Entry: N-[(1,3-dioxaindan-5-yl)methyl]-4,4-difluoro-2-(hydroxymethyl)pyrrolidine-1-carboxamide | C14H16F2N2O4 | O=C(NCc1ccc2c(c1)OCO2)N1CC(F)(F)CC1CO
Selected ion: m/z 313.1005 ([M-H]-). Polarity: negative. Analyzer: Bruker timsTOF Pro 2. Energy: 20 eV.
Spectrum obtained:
66.0353  299 <C4H4N->
78.0359  25
96.0448  43 <C5H6NO->
98.0411  264 <C5H5FN->
116.0506  70 <C8H6N->
136.0551  28
148.0401  201 <C8H6NO2->
176.0345  154 <C9H6NO3->
194.0448  109
263.0816  61 <C13H12FN2O3->
293.0947  1000 <C14H14FN2O4->
313.0994  191 <C14H15F2N2O4->
Collision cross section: 171.7
